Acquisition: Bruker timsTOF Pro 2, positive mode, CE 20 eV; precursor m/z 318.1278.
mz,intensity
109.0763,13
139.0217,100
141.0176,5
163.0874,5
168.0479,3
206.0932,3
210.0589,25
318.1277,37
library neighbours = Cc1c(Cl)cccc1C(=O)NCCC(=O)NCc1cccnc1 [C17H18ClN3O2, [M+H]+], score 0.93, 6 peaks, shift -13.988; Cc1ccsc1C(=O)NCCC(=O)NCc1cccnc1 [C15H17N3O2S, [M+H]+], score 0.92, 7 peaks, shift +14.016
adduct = [M+H]+
formula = C16H19N3O2S
fragments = 210.0589 C10H12NO2S+; 168.0479 C8H10NOS+; 163.0874 C9H11N2O+; 139.0217 C7H7OS+; 109.0763 C6H9N2+
groups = amide; pyridine; thiophene
smiles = CCc1ccsc1C(=O)NCCC(=O)NCc1ccncc1
